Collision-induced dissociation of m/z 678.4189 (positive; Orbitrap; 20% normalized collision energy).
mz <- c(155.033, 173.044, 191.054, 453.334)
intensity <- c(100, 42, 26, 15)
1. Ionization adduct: [M+NH4]+
2. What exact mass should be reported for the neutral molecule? 660.3873
3. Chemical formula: C37H56O10
4. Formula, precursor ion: C37H60NO10+
5. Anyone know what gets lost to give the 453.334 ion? C7H15NO7
6. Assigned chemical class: Prenol lipids
7. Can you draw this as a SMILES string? COC(=O)C1OC(OC2CCC3(C)C(CCC4(C)C3CC=C3C5CC(C)(C)CCC5(C(=O)O)CCC34C)C2(C)C=O)C(O)C(O)C1O
8. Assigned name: gypsogenin-3-O-glucuronide
9. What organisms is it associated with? Silene vulgaris
